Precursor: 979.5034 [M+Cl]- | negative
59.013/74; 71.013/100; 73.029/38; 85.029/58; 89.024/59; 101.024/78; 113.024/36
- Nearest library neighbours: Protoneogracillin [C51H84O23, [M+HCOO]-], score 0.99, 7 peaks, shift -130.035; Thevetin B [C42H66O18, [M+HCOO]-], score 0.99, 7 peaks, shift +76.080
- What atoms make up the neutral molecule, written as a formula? C48H80O18
- Product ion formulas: 113.024 C5H5O3-, 101.024 C4H5O3-, 89.024 C3H5O3-, 73.029 C3H5O2-, 59.013 C2H3O2-
- Peaks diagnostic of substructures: 113.024 = hexuronic-acid or hexose ring fragment; 59.013 = acetate or sugar cross-ring ion
- Compound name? Nepasaikosaponin k
- Identify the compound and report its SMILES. C1(O)C(OC2CCC3(C)C(CCC4(C)C3CC=C3C5CC(C)(C)CCC5(CO)C(O)CC34C)C2(C)CO)OC(COC2OC(CO)C(O)C(O)C2O)C(OC2OC(C)C(O)C(O)C2O)C1O
- MS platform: Orbitrap ID-X
- Energy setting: NCE 60%
